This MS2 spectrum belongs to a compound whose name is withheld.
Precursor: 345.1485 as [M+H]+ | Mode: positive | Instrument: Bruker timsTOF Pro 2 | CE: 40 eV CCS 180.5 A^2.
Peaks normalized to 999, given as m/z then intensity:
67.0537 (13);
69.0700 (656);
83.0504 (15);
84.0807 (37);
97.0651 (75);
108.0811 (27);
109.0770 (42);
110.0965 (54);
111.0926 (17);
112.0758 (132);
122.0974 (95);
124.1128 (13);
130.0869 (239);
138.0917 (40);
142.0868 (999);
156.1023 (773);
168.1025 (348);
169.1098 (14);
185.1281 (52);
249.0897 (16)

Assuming [M+H]+, what neutral mass results? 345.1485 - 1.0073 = 344.1412 Da.
69 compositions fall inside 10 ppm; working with C15H24N2O5S (+1.8 ppm; RDBE 5).
So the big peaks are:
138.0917 C8H12NO+, loss of C7H13NO4S
130.0869 C6H12NO2+, loss of C9H13NO3S
122.0974 C8H12N+, loss of C7H13NO5S
112.0758 C6H10NO+, loss of C9H15NO4S
110.0965 C7H12N+, loss of C8H13NO5S
97.0651 C6H9O+, loss of C9H16N2O4S
69.0700 C5H9+, loss of C10H16N2O5S
All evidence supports C15H24N2O5S with the connectivity CC1CN(S(=O)(=O)C2CN(C(=O)C3CCCC3)C2)CC1C(=O)O.
